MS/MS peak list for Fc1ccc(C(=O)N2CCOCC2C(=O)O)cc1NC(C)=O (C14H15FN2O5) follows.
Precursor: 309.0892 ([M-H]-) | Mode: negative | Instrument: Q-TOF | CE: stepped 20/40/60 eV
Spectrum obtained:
strong (>30%): 245.094 [C13H13N2O3-] 196.042 [C9H7FNO3-] 176.036 [C9H6NO3-] 152.052 [C8H7FNO-] 132.046 [C8H6NO-]
medium (5-30%): 309.090 [C14H14FN2O5-] 223.089 [C11H12FN2O2-] 154.031 131.038 [C8H5NO-] 110.041 [C6H5FN-]
weak (<5%): 265.099 [C13H14FN2O3-] 175.027 [C9H5NO3-] 91.019 89.027 [C6H3N-]
